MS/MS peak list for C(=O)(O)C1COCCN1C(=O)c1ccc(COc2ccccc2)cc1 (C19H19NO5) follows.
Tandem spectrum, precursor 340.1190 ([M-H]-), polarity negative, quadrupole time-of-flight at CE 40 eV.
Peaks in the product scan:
90.0483 10 C7H6-
93.0351 100 C6H5O-
134.0375 36 C8H6O2-
182.0742 11 C13H10O-
183.0818 41 C13H11O-
227.0712 22
